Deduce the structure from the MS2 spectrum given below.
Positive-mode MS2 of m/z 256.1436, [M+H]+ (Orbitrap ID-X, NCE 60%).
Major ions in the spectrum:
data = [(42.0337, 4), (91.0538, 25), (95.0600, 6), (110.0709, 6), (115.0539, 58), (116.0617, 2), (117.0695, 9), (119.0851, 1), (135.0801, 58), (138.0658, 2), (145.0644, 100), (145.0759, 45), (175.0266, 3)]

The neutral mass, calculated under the [M+H]+ assumption, is 256.1436 - 1.0073 = 255.1363 Da.
Accurate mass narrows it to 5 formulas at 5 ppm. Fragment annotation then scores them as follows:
C7H21N5O3S -0.7 ppm, 1%
C10H17F4N3 +1.8 ppm, 2%
C8H14FN9 +2.8 ppm, 35%
C15H17N3O -3.3 ppm, 99%
C7H19ClFN7 -4.4 ppm, 5%
With C15H17N3O, the peak at m/z 145.0644 becomes C10H9O+; with C8H14FN9 it stays unassigned.
Formula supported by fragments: C15H17N3O, -3.3 ppm, RDBE 9.
Given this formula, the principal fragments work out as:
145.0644 C10H9O+, loss of C5H9N3
117.0695 C9H9+, loss of C6H9N3O
115.0539 C9H7+, loss of C6H11N3O
110.0709 C5H8N3+, loss of C10H10O
95.0600 C5H7N2+, loss of C10H11NO
91.0538 C7H7+, loss of C8H11N3O; benzyl/tropylium
Fragment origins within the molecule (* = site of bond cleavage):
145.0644 *C(=O)c1ccc2c(c1)CCC2
117.0695 *c1ccc2c(c1)CCC2
115.0539 *c1ccc2c(c1)CCC2
110.0709 *Nc1c(C)n[nH]c1C
It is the C15H17N3O compound drawn as Cc1n[nH]c(C)c1NC(=O)c1ccc2c(c1)CCC2.
